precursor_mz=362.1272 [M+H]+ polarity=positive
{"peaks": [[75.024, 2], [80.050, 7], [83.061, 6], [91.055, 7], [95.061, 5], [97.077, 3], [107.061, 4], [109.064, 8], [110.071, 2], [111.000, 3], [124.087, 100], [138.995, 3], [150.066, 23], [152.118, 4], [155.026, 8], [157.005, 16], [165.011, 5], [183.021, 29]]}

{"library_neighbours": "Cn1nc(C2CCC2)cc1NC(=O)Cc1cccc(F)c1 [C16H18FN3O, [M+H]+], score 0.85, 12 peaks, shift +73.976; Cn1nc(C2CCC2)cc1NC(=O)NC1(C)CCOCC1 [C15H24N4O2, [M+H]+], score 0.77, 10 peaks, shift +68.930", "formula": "C18H20ClN3O3", "smiles": "Cn1nc(C2CCC2)cc1NC(=O)Cc1cc(Cl)c2c(c1)OCCO2", "instrument": "Bruker timsTOF Pro 2", "collision_energy": "60 eV", "ccs": "192.6"}
